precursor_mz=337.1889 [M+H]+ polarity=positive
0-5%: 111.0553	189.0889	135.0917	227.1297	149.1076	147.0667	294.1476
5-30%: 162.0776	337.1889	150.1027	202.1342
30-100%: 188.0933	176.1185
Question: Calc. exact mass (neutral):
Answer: 336.1811
Question: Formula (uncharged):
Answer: C17H20N8
Question: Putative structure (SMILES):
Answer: c1(C)nc2c(c(N3CCN(c4ncnc5nc[nH]c45)CC3)n1)CCC2
Question: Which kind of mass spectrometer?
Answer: Orbitrap ID-X
Question: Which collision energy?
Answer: NCE 45%
